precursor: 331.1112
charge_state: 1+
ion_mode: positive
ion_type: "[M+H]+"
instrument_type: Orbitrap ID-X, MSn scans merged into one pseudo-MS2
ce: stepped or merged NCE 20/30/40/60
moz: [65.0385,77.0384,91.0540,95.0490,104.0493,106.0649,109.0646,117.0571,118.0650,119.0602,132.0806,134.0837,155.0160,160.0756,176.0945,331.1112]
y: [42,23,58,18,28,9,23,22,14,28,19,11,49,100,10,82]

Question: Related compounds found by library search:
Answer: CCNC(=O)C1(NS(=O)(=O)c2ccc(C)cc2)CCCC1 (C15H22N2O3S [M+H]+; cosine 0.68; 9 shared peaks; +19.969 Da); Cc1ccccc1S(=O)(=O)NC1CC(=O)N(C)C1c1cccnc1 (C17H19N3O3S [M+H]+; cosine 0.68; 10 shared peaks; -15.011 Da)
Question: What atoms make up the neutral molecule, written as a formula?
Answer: C17H18N2O3S
Question: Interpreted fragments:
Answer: 160.0756 C10H10NO+; 155.0160 C7H7O2S+; 91.0540 C7H7+
Question: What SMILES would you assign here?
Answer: O=C1CC(NS(=O)(=O)c2ccc(C)cc2)CN1c1ccccc1
